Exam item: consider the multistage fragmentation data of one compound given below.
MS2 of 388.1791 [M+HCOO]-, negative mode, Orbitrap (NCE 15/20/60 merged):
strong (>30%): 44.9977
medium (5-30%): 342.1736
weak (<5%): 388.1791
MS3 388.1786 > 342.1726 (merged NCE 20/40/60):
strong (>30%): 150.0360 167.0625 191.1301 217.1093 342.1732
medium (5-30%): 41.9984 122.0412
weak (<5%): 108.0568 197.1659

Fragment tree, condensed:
C19H23FN5O3- -(CH2O2)-> C18H21FN5O-
Top-ranked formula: C18H22FN5O. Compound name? 1-[(3-fluorophenyl)methyl]-3-[1-(6-methylpyridazin-3-yl)piperidin-3-yl]urea. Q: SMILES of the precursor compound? Cc1ccc(N2CCCC(NC(=O)NCc3cccc(F)c3)C2)nn1.
